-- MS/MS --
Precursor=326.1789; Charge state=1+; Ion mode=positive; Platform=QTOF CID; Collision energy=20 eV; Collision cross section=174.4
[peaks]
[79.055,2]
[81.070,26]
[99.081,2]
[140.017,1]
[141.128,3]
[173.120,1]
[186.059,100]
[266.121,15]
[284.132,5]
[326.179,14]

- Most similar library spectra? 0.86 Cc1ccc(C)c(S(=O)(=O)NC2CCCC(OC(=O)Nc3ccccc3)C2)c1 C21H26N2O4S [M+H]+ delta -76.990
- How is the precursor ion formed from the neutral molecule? [M+H]+
- Predicted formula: C17H27NO3S
- Fragment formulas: 284.132 C14H22NO3S+, 266.121 C14H20NO2S+, 186.059 C8H12NO2S+, 141.128 C9H17O+, 81.070 C6H9+
- Observed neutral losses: C3H6 (propene) to 284.132
- What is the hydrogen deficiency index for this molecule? 5
- What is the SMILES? CCS(=O)(=O)c1ccccc1NC1CCC(OC(C)C)CC1
